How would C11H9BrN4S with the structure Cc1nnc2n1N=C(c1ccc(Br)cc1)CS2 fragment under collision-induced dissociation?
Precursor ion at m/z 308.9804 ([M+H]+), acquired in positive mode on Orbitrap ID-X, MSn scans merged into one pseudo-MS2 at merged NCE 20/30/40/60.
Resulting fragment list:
strong (>30%): 128.0275 308.9802
medium (5-30%): 42.0337 69.0445 84.0554 99.0009 116.0275
